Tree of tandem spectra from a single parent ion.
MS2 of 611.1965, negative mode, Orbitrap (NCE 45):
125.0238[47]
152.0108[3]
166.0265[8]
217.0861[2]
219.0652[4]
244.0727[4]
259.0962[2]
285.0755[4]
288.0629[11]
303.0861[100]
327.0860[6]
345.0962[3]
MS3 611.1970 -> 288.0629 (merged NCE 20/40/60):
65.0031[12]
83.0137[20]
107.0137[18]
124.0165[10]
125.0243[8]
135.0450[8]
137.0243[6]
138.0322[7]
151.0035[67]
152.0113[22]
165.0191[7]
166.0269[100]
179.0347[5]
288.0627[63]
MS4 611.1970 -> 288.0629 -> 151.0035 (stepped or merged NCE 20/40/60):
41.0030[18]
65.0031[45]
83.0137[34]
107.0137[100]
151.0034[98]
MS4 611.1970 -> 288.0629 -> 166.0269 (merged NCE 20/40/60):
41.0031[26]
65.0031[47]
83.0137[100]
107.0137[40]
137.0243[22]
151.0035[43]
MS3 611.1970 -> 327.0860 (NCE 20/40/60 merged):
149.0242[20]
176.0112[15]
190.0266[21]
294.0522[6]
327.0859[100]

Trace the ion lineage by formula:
C28H35O15- -(C13H23O9)-> C15H12O6- -(C8H9O2)-> C7H3O4-
C28H35O15- -(C13H23O9)-> C15H12O6- -(C7H6O2)-> C8H6O4-
C28H35O15- -(C10H20O9)-> C18H15O6-
Q: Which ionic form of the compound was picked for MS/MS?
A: [M-H]-
Q: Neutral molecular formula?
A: C28H36O15
Q: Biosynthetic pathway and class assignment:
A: Shikimates and Phenylpropanoids / Flavonoids
Q: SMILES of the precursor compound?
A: COc1ccc(CCC(=O)c2c(O)cc(OC3OC(CO)C(O)C(O)C3OC3OC(C)C(O)C(O)C3O)cc2O)cc1O
Q: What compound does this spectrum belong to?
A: neohesperidin dihydrochalcone
